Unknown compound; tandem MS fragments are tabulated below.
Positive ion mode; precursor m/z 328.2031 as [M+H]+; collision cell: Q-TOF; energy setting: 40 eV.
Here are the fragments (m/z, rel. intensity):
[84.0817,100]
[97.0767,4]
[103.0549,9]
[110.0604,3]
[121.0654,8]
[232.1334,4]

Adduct [M+H]+ -> M = 328.2031 - 1.0073 = 327.1958 Da
Got 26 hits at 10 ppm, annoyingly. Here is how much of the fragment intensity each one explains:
C12H25N9S +1.4 ppm, 100%
C19H25N3O2 +3.5 ppm, 100%
C14H26ClN7 +6.1 ppm, 100%
The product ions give C19H25N3O2 and C12H25N9S the same support; formula: C19H25N3O2 (+3.5 ppm, RDBE 9).
Sub-formulas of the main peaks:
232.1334 C14H18NO2+, loss of C5H8N2
121.0654 C8H9O+, loss of C11H17N3O
103.0549 C8H7+, loss of C11H19N3O2
97.0767 C5H9N2+, loss of C14H17NO2
84.0817 C5H10N+, loss of C14H16N2O2; tetrahydropyridinium (piperidine type)
Likely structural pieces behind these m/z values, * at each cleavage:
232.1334 *C1CCCN(C(=O)C(O)Cc2ccccc2)C1
121.0654 *C(O)Cc1ccccc1
103.0549 *C(*)Cc1ccccc1
97.0767 *n1ccnc1CC
Output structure CCc1nccn1C1CCCN(C(=O)C(O)Cc2ccccc2)C1, formula C19H25N3O2.
